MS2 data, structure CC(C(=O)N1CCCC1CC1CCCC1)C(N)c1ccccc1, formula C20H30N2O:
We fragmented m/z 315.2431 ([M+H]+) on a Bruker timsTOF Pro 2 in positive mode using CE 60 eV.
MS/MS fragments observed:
70.0658 (265), 77.0391 (221), 79.0548 (759), 81.0706 (999), 91.0550 (263), 93.0703 (198), 95.0863 (808), 98.0605 (431), 99.0679 (95), 100.0763 (195), 106.0657 (820), 152.1439 (155)
CCS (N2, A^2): 178.7
